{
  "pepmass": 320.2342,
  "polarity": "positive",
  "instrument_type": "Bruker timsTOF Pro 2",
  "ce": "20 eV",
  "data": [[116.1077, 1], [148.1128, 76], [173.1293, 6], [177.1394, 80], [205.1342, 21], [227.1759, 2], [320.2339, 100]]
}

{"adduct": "[M+H]+", "formula": "C18H29N3O2", "groups": "amide, secondary amine, pyridine, morpholine", "smiles": "Cc1cccnc1C(NCC(=O)N1CC(C)OC(C)C1)C(C)C"}
